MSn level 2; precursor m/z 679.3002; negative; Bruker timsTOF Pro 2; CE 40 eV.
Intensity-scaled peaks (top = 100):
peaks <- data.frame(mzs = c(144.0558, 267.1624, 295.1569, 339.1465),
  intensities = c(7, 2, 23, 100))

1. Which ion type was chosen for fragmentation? [2M-H]-
2. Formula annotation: C18H20N4O3
3. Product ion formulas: 339.1465 C18H19N4O3-, 295.1569 C17H19N4O-, 144.0558 C8H6N3-
4. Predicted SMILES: O=C(O)C1CC2CCCCC2N1C(=O)c1ccc(-c2ncn[nH]2)cc1
5. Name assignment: 1-[4-(1H-1,2,4-triazol-5-yl)benzoyl]-octahydro-1H-indole-2-carboxylic acid
